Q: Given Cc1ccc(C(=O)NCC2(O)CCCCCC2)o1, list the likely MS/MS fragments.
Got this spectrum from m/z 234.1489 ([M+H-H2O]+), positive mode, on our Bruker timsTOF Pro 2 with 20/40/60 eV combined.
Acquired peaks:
peak_mz | Int. | ion
----- | ----- | -----
79.0554 | 0.021 | C6H7+
81.0711 | 0.029 | C6H9+
109.0294 | 1.000 | C6H5O2+
109.1022 | 0.152 | C8H13+
126.0559 | 0.313 | C6H8NO2+
138.0558 | 0.183 | C7H8NO2+
234.1498 | 0.349 | C14H20NO2+
